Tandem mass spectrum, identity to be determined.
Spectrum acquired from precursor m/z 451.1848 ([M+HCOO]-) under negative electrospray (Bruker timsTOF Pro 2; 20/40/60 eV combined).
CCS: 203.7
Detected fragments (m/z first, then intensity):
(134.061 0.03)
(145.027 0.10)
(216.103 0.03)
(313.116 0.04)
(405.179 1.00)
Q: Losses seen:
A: CH2O2 (formic acid from the adduct) to 405.179
Q: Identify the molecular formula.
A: C22H25F3N2O2
Q: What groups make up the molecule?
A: amide; benzene ring; trifluoromethyl
Q: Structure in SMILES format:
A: Cc1ccccc1C(=O)NC(C(=O)NC(C)c1cccc(C(F)(F)F)c1)C(C)C
Q: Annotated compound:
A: 3-methyl-2-[(2-methylphenyl)formamido]-N-{1-[3-(trifluoromethyl)phenyl]ethyl}butanamide
